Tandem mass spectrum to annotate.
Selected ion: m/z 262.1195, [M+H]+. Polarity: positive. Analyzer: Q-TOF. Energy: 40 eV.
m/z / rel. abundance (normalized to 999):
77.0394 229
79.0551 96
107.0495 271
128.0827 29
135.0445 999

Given [M+H]+, one obtains M = 262.1195 - 1.0073 = 261.1122 Da.
Searched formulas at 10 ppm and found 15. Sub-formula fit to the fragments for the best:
C8H18F3N3OS -0.2 ppm, 82%
C13H15N3O3 +3.4 ppm, 100%
C10H19ClF3NO +5.7 ppm, 82%
C8H16ClN7O +6.7 ppm, 100%
C7H16N7O2P +7.3 ppm, 100%
Tied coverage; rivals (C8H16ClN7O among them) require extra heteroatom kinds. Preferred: C13H15N3O3, +3.4 ppm, RDBE 8.
Taking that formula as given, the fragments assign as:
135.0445 C8H7O2+, loss of C5H9N3O
107.0495 C7H7O+, loss of C6H9N3O2
79.0551 C6H7+, loss of C7H9N3O3
77.0394 C6H5+, loss of C7H11N3O3; phenyl
Which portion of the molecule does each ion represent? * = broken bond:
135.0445 *C(=O)c1cc(C)ccc1O
107.0495 *c1cc(C)ccc1O
The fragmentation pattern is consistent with Cc1ccc(O)c(C(=O)N(C)Cc2noc(C)n2)c1, formula C13H15N3O3.
